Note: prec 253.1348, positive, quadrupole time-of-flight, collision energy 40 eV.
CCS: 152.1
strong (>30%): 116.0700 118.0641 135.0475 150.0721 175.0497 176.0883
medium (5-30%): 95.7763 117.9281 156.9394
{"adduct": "[M+H]+", "formula": "C13H17FN2O2", "groups": "amide, methoxy, secondary amine, benzene ring, piperazine, aryl fluoride", "smiles": "C1(c2cccc(F)c2)CNCCN1C(=O)COC"}
